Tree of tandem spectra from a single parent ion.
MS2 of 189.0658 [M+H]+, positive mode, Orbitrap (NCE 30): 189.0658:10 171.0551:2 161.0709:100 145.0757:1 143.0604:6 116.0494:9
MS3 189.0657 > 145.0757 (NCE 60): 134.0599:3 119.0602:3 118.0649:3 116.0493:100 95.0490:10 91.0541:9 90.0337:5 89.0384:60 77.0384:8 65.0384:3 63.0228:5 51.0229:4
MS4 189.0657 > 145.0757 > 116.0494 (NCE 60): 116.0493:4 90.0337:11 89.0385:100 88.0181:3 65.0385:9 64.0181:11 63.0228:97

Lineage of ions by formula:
C10H9N2O2+ -(CO2)-> C9H9N2+ -(CH3N)-> C8H6N+
What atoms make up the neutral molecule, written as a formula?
C10H8N2O2
Putative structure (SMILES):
Nc1cc(C(=O)O)nc2ccccc12
